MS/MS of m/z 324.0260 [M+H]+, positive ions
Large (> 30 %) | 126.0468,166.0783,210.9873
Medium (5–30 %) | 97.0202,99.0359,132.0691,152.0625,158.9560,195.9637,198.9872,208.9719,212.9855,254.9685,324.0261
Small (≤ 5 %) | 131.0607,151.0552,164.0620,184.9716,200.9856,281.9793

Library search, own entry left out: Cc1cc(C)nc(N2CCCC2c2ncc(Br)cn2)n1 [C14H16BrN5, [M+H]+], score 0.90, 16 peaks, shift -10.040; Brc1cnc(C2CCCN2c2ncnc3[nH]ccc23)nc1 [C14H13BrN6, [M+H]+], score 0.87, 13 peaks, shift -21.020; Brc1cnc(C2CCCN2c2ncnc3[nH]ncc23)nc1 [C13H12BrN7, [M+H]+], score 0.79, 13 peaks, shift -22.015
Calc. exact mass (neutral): 323.0182
Which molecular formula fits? C12H11BrFN5
Name: 2-[2-(5-bromopyrimidin-2-yl)pyrrolidin-1-yl]-5-fluoropyrimidine
Proposed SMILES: Fc1cnc(N2CCCC2c2ncc(Br)cn2)nc1
Which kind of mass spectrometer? Bruker timsTOF Pro 2
Energy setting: 40 eV
CCS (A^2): 159.3
